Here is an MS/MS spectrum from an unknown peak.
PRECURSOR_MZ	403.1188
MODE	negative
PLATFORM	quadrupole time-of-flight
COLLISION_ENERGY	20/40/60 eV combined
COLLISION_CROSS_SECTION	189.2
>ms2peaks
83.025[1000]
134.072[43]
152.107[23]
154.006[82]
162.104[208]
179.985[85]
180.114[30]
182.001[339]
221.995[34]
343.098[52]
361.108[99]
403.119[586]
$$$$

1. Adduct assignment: [M-H]-
2. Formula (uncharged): C19H21ClN4O4
3. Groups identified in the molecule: amide; lactam; benzene ring; aryl chloride
4. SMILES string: Cc1nc(C2(NC(=O)CN3C(=O)COc4ccc(Cl)cc43)CCCCC2)no1
